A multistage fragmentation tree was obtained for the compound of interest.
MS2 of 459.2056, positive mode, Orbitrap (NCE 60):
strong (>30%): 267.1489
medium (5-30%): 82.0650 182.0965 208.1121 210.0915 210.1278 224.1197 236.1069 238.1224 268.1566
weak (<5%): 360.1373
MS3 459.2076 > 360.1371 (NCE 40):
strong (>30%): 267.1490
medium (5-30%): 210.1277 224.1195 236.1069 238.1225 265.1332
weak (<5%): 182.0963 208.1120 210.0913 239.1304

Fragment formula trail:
C23H31N4O4S+ -(C5H9NO)-> C18H22N3O3S+
Adduct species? [M+H]+. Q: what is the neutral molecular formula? C23H30N4O4S. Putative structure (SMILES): CCc1ccc(-c2nn(C)c(=O)c3c2CCCC3)cc1S(=O)(=O)N1CCC(C(N)=O)CC1.
